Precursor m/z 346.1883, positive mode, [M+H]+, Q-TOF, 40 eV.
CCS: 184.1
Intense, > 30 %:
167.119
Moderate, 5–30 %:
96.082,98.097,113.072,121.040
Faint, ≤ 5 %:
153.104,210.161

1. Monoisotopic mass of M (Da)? 345.1801
2. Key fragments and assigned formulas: 167.119 C9H15N2O+; 121.040 C6H5N2O+; 113.072 C5H9N2O+; 98.097 C6H12N+; 96.082 C6H10N+
3. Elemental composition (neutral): C17H23N5O3
4. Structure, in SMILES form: CCN1CCN(C2CCN(Cc3nc(-c4ccoc4)no3)CC2)C1=O
5. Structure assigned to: 1-ethyl-3-(1-{[3-(furan-3-yl)-1,2,4-oxadiazol-5-yl]methyl}piperidin-4-yl)imidazolidin-2-one
